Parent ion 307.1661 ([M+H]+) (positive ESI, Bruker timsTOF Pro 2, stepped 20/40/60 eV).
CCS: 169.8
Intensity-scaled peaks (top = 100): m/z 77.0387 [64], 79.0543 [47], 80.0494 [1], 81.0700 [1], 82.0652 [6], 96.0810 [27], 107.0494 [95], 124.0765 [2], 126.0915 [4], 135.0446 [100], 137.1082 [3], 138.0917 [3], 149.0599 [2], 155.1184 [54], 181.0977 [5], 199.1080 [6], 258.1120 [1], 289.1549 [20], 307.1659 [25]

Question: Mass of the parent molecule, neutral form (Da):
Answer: 306.1580
Question: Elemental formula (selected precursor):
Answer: C16H23N2O4+
Question: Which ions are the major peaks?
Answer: 155.1184 C8H15N2O+, 135.0446 C8H7O2+, 107.0494 C7H7O+, 79.0543 C6H7+, 77.0387 C6H5+
Question: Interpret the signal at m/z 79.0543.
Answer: C6H7+
Question: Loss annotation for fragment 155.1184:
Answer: C8H8O3
Question: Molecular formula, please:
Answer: C16H22N2O4
Question: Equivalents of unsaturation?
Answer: 7
Question: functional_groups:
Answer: amide; alcohol; piperidine; furan
Question: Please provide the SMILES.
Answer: CNC(=O)CC1(O)CCCN(C(=O)c2ccoc2C2CC2)C1
